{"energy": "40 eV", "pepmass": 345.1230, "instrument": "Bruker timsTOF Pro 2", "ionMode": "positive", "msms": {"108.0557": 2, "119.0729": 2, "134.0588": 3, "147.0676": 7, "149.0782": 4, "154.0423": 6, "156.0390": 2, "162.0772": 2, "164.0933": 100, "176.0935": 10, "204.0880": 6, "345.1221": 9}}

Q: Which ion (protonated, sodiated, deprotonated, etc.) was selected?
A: [M+H]+
Q: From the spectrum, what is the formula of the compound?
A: C16H17ClN6O
Q: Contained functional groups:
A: amide, aniline nitrogen, benzene ring, imidazole, pyrimidine, aryl chloride
Q: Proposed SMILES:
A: n1(CC(=O)Nc2ccc(C)c(Cl)c2)cnc2c(N(C)C)ncnc21
Q: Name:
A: N-(3-chloro-4-methylphenyl)-2-[6-(dimethylamino)-9H-purin-9-yl]acetamide
